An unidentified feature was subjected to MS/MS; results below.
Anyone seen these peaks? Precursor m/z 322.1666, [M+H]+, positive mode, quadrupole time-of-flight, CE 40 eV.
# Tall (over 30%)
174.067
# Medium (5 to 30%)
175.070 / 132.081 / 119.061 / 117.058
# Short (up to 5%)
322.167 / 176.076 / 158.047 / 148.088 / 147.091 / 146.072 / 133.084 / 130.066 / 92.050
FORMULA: C18H19N5O
SMILES: c1c(CN)ccc2nc(C(=O)N3CCCC3c3ccccn3)cn12
